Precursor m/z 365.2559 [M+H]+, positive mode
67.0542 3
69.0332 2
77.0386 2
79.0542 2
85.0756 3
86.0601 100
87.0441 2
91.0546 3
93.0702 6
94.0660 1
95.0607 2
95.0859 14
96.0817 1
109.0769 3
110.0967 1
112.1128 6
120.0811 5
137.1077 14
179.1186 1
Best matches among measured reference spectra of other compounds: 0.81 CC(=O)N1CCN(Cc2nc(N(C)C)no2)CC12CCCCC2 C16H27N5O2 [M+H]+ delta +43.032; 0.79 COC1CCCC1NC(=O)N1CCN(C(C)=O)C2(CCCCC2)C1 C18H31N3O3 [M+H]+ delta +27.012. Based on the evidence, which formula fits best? C19H32N4O3. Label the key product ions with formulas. 137.1077 C8H13N2+; 120.0811 C8H10N+; 112.1128 C7H14N+; 109.0769 C6H9N2+; 95.0859 C7H11+; 93.0702 C7H9+; 86.0601 C4H8NO+; 85.0756 C4H9N2+. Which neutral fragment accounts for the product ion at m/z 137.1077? C11H20N2O3. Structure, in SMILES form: Cc1nc(C2(NC(=O)CCCNC(=O)C(C)(C)C)CCCCCC2)no1. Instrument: Bruker timsTOF Pro 2. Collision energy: 60 eV. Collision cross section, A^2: 194.8.
